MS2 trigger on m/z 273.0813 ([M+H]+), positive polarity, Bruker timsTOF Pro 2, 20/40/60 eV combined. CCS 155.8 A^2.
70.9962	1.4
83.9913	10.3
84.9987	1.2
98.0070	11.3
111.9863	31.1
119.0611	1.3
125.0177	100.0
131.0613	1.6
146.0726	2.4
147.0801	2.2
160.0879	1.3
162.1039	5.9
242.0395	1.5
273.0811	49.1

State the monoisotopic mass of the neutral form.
272.0732
Formula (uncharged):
C13H12N4OS
Candidate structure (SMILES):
CN(C(=O)c1cscn1)c1nc2ccccc2n1C
Which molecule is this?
N-methyl-N-(1-methyl-1H-1,3-benzodiazol-2-yl)-1,3-thiazole-4-carboxamide
